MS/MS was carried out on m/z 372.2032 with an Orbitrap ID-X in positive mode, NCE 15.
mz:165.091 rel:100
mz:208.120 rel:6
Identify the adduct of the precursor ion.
[M+H]+
MolecularFormula:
C19H25N5O3
Main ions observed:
208.120 C9H14N5O+; 165.091 C10H13O2+
What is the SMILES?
COc1ccc(C(C)NC(=O)N2CCN(c3ncccn3)CC2)cc1OC
